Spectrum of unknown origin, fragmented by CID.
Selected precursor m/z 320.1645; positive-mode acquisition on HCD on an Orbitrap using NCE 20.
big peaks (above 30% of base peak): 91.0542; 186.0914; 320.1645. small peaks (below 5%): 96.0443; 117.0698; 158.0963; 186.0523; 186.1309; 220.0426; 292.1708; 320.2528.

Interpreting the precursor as [M+H]+ gives M = 320.1645 - 1.0073, i.e. 319.1572 Da.
There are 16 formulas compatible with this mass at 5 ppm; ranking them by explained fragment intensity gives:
C21H21NO2 0.0 ppm, 99%
C18H22FNO3 -3.6 ppm, 99%
C14H18FN7O +4.8 ppm, 99%
C11H19F2N7O2 +1.2 ppm, 98%
Rather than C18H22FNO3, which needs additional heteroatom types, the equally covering C21H21NO2 is selected (0.0 ppm, RDBE 12).
Product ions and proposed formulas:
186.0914 C12H12NO+, loss of C9H10O
96.0443 C5H6NO+, loss of C16H16O
91.0542 C7H7+, loss of C14H15NO2; benzyl/tropylium
Portions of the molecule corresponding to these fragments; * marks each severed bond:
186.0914 *C1C=CC(=O)C(*)N1Cc1ccccc1
91.0542 *Cc1ccccc1
What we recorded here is 8-benzyl-6-(3-methoxyphenyl)-8-azabicyclo[3.2.1]oct-3-en-2-one, with formula C21H21NO2 and SMILES COc1cccc(C2CC3C(=O)C=CC2N3Cc2ccccc2)c1.
